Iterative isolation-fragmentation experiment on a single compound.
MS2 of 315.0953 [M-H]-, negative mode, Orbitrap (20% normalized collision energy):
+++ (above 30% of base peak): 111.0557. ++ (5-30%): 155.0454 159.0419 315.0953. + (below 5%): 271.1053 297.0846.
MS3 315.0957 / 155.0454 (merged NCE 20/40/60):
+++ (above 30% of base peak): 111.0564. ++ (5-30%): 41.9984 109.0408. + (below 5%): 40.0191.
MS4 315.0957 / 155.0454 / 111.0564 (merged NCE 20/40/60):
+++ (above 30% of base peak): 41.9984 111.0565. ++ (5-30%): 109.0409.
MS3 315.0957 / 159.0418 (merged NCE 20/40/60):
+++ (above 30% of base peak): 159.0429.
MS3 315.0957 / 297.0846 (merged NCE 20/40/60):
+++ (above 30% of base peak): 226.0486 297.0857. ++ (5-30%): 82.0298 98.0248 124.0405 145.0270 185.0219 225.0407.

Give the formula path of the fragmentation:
C14H14F3N2O3-, minus C8H7F3 gives C6H7N2O3-, minus CO2 gives C5H7N2O-
C14H14F3N2O3-, minus C6H8N2O3 gives C8H6F3-
C14H14F3N2O3-, minus H2O gives C14H12F3N2O2-
formula: C14H15F3N2O3
smiles: O=C(O)CC1C(=O)NCCN1Cc1cccc(C(F)(F)F)c1
